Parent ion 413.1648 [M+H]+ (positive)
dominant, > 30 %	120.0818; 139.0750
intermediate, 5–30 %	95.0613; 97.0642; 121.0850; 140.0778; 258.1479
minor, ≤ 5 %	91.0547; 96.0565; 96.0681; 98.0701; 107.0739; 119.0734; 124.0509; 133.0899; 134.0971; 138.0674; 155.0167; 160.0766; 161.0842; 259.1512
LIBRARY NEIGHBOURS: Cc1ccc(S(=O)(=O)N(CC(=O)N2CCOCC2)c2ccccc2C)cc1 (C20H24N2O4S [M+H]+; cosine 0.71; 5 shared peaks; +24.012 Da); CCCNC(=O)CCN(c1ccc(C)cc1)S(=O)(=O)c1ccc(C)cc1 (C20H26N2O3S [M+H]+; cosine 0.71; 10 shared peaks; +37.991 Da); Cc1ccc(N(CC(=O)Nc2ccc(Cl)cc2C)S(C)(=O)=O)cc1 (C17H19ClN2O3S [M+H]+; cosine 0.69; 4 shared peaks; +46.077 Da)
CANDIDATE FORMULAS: C21H24N4O3S (+1.5 ppm), C18H22F6N2O2 (-2.5 ppm), C20H27Cl2FN4 (-5.2 ppm), C17H30ClFN2O4S (-5.7 ppm); 152 CHNOPSFCl formulas within 10 ppm
FORMULA: C21H24N4O3S
SMILES: Cc1ccc(N(CCC(=O)Nc2cnn(C)c2)S(=O)(=O)c2ccc(C)cc2)cc1
INSTRUMENT: Bruker timsTOF Pro 2
COLLISION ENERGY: 40 eV
CCS: 202.9
